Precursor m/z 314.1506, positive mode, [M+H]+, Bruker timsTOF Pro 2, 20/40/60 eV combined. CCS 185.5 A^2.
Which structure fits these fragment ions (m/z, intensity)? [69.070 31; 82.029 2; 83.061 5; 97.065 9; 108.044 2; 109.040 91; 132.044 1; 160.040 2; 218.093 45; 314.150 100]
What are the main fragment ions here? 218.093 C11H12N3O2+; 109.040 C5H5N2O+; 97.065 C6H9O+; 83.061 C4H7N2+; 69.070 C5H9+
Which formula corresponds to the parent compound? C17H19N3O3
Count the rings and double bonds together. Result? 10
Contained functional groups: ester, amide, benzene ring, pyrazole
Resolved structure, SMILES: Cn1cc(C(=O)Nc2ccc(OC(=O)C3CCCC3)cc2)cn1
